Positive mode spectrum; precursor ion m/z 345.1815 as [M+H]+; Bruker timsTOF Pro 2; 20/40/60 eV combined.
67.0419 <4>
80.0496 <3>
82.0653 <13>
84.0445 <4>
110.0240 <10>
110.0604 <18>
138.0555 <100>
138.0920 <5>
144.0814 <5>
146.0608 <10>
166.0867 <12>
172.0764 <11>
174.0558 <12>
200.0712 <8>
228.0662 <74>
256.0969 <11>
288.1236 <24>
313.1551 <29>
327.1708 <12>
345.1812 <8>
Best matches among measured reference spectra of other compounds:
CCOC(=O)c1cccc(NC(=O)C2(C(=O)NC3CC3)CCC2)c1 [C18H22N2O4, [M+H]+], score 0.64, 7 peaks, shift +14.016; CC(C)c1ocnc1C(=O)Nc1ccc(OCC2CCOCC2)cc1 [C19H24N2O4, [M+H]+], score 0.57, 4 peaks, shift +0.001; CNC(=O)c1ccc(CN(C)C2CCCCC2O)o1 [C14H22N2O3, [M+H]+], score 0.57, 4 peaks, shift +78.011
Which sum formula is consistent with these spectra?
C19H24N2O4
Precursor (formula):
C19H25N2O4+
Peak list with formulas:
313.1551 C18H21N2O3+, 288.1236 C16H18NO4+, 228.0662 C13H10NO3+, 138.0555 C7H8NO2+, 110.0604 C6H8NO+
What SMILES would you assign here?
COC(=O)c1cc(NC(=O)C2(C(=O)NC3CC3)CCC2)cc(C)c1C
